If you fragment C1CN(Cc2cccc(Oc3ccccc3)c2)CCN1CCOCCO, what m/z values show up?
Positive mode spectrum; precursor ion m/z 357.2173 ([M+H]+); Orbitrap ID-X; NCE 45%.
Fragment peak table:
83.060,0.04 = C4H7N2+ / 84.068,0.07 = C4H8N2+
84.080,0.02 = C5H10N+ / 99.091,0.19 = C5H11N2+
111.091,0.10 = C6H11N2+ / 112.099,0.06 = C6H12N2+
155.085,0.05 = C12H11+ / 165.070,0.03 = C13H9+
168.057,0.03 = C12H8O+ / 173.128,0.10 = C8H17N2O2+
183.081,1.00 = C13H11O+ / 357.218,0.04 = C21H29N2O3+
